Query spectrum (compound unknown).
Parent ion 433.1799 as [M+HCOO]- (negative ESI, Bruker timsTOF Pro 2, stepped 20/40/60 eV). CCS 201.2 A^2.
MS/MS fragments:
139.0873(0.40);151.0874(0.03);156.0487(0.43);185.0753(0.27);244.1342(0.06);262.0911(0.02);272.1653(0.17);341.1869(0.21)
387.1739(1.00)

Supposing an [M+HCOO]- ion, M works out to 433.1799 - 44.9982 = 388.1817 Da.
Elemental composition C21H28N2O3S (-0.9 ppm, RDBE 9), picked from 96 formulas within 10 ppm.
Formulas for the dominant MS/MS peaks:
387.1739 C21H27N2O3S-, loss of formic acid from the adduct (CH2O2)
341.1869 C20H25N2O3-, loss of C2H4O2S
185.0753 C8H13N2OS-, loss of C14H16O4
156.0487 C7H10NOS-, loss of C15H19NO4
139.0873 C7H11N2O-, loss of C15H18O4S
Rough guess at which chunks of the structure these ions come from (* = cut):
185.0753 *N1CSCC1C(=O)NCC1CC1
156.0487 *SCC(*)C(=O)NCC1CC1
What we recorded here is N-(cyclopropylmethyl)-3-[2-(6-methoxy-1,2,3,4-tetrahydronaphthalen-1-yl)acetyl]-1,3-thiazolidine-4-carboxamide, with formula C21H28N2O3S and SMILES c12cc(OC)ccc1C(CC(=O)N1CSCC1C(=O)NCC1CC1)CCC2.
